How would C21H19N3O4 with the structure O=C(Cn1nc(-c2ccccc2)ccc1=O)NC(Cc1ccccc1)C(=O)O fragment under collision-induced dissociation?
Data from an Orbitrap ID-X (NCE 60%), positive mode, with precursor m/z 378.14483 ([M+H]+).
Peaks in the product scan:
strong (>30%): 185.07044 [C11H9N2O+] 157.07552 [C10H9N2+]
medium (5-30%): 130.06464 [C9H8N+] 142.06473 [C10H8N+] 158.05959 [C10H8NO+] 157.06442
weak (<5%): 128.06158 129.06935 140.04904 [C10H6N+] 106.06466 115.05386 [C9H7+] 184.06265 [C11H8N2O+]
